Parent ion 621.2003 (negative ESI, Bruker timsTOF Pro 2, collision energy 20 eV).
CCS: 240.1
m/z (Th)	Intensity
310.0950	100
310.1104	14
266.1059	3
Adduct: [2M-H]-
Formula: C14H18ClN3O3
Name: 1-[5-chloro-2-(propan-2-yl)pyrimidine-4-carbonyl]-3-methylpyrrolidine-3-carboxylic acid
Smiles: CC(C)c1ncc(Cl)c(C(=O)N2CCC(C)(C(=O)O)C2)n1
